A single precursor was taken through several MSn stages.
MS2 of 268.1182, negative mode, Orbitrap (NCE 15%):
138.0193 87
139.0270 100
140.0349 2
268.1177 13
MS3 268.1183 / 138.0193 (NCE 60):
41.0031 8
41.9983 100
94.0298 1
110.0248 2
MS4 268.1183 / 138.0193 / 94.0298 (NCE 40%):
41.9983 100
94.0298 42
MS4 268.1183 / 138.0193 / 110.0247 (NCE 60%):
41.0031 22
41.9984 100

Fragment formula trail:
C13H18NO5-, minus C7H14O2 gives C6H4NO3-, minus CO2 gives C5H4NO-
C13H18NO5-, minus C7H14O2 gives C6H4NO3-, minus CO gives C5H4NO2-
adduct: [M-H]-
formula: C13H19NO5
smiles: COC(O)(CC(C)C)C1Oc2cc(C)[nH]c(=O)c2O1
